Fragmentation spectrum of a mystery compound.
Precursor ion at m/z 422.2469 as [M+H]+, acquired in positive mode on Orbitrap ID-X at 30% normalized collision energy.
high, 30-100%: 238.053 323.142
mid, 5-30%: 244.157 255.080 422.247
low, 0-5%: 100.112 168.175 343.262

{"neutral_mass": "421.2399", "precursor_ion": "C22H36N3O3S+", "fragments": "343.262 C21H33N3O+, 323.142 C16H23N2O3S+, 255.080 C11H15N2O3S+, 244.157 C15H20N2O+, 238.053 C11H12NO3S+, 100.112 C6H14N+", "formula": "C22H35N3O3S", "rdbe": "7", "groups": "amide, tertiary amine, aniline nitrogen, sulfonamide, benzene ring, piperidine", "smiles": "CC1CCN(C(CNC(=O)c2ccc3c(c2)CCCN3S(C)(=O)=O)C(C)C)CC1"}
